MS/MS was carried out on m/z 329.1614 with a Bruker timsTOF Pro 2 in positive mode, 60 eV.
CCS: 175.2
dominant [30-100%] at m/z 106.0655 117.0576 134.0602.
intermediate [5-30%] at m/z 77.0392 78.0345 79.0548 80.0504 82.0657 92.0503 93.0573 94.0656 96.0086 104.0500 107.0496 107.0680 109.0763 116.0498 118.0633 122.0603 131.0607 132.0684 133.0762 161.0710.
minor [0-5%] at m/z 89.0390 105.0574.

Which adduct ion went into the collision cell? [M+H]+. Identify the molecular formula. C17H20N4O3. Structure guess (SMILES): C1CNCCC1c1ocnc1C(=O)Nc1cccc(NC(C)=O)c1.
